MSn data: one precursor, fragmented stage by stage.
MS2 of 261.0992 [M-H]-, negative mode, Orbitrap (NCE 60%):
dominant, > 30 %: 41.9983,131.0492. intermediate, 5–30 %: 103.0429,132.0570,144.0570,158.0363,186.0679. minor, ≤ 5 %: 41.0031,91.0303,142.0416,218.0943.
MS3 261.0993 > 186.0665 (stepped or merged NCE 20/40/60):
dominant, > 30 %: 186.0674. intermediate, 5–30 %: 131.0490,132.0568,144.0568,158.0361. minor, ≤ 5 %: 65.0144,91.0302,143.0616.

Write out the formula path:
C12H13N4O3- -(C2H5NO2)-> C10H8N3O-
FORMULA: C12H14N4O3
SMILES: COCCC(=O)Nc1ccc2[nH]nc(C(N)=O)c2c1
